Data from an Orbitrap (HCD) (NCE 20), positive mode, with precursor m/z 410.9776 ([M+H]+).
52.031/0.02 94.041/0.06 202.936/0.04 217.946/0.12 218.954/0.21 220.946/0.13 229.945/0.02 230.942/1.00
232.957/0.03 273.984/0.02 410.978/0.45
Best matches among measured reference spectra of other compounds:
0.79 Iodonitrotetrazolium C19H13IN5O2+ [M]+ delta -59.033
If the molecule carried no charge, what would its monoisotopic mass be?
409.9698
Write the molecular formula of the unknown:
C14H11IN4OS
Structure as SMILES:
CC(=O)c1nnc(-c2cccs2)n1Nc1ccc(I)cc1
